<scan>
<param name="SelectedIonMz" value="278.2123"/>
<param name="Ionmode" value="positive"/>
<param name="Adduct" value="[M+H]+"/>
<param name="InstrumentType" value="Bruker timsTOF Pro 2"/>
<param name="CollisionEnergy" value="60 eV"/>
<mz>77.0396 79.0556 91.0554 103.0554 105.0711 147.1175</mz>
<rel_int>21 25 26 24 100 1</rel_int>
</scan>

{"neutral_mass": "277.2042", "precursor_ion": "C17H28NO2+", "fragments": "105.0711 C8H9+; 91.0554 C7H7+; 79.0556 C6H7+", "diagnostic_ions": "91.0554 = benzyl/tropylium, 77.0396 = phenyl", "formula": "C17H27NO2", "rdbe": "5", "groups": "alcohol, secondary amine, benzene ring", "smiles": "C1COCCC1(O)CNCc1ccc(CC(C)C)cc1"}
